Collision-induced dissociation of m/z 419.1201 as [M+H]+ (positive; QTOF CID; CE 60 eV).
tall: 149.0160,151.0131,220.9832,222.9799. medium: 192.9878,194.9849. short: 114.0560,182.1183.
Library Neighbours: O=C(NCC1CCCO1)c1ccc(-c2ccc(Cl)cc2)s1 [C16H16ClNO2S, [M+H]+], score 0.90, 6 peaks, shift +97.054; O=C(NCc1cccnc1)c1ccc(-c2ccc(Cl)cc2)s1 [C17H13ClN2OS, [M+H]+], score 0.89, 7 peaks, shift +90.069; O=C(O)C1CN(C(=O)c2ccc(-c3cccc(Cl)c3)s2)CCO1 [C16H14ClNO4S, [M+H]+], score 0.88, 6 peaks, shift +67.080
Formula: C21H23ClN2O3S
Rdbe: 11
Smiles: O=C(c1ccc(-c2ccc(Cl)cc2)s1)N1CCCC(C(=O)N2CCOCC2)C1
